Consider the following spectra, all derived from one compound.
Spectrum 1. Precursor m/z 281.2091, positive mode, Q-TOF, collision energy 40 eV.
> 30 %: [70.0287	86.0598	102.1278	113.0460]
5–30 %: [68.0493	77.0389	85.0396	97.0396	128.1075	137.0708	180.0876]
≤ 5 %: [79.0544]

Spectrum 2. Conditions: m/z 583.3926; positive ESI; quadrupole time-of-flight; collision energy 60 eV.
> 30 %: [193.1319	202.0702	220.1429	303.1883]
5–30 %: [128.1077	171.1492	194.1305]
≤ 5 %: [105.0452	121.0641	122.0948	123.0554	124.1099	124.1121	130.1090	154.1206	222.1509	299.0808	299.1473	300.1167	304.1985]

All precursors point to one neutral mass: 280.2018 from 281.2091 as [M+H]+, 280.2017 from 583.3926 as [2M+Na]+.
Question: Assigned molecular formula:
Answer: C13H24N6O
Question: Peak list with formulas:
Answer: from the [2M+Na]+ precursor, 303.1883 C13H24N6NaO+, 202.0702 C7H9N5NaO+, 193.1319 C9H18N2NaO+, 171.1492 C9H19N2O+, 128.1077 C7H14NO+
Question: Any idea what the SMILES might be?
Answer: CCCN(CCC)C(=O)NC(C)c1nnnn1C1CC1
